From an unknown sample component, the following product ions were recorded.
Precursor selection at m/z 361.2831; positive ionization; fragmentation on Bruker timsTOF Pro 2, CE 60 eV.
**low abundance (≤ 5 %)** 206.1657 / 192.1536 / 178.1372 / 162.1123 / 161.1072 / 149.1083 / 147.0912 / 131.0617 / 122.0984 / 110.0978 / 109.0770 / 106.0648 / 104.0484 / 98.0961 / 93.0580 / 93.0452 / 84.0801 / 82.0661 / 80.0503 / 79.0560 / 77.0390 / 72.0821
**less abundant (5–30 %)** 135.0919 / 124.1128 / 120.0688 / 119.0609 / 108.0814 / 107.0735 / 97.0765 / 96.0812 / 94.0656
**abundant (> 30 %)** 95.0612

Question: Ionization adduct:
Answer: [M+H]+
Question: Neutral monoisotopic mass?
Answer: 360.2750
Question: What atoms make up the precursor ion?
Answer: C18H33N8+
Question: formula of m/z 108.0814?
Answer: C7H10N+
Question: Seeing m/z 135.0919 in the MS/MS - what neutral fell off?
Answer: C10H22N6
Question: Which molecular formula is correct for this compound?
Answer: C18H32N8
Question: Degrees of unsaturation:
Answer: 7
Question: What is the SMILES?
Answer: CCCn1nnnc1CN(C)CC1CCCN(CC)C1c1cnn(C)c1
